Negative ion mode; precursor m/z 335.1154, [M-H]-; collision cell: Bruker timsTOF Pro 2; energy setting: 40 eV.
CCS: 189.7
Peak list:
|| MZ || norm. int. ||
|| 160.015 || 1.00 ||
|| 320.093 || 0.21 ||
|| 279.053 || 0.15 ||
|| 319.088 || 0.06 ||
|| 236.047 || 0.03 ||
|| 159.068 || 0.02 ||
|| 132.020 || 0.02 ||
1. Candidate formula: C18H16N4O3
2. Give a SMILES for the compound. Cc1noc2ncc(NC(=O)c3ccc(NC(=O)C4CC4)cc3)cc12
